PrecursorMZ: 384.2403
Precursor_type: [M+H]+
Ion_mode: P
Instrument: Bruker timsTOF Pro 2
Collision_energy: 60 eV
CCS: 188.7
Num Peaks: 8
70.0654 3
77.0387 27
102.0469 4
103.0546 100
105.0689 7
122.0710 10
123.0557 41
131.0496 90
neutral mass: 383.2321
precursor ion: C21H30N5O2+
fragments: 131.0496 C9H7O+, 123.0557 C6H7N2O+, 122.0710 C6H8N3+, 105.0689 C8H9+, 103.0546 C8H7+, 102.0469 C8H6+, 77.0387 C6H5+
diagnostic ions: 77.0387 = phenyl, 70.0654 = pyrrolinium (proline/pyrrolidine immonium)
formula: C21H29N5O2
rdbe: 10
groups: amide; tertiary amine; benzene ring; pyrrolidine; pyrazole
smiles: C1CC(NC(=O)c2cc(CC)n[nH]2)CN1C(=O)c1ccc(CCN(C)C)cc1
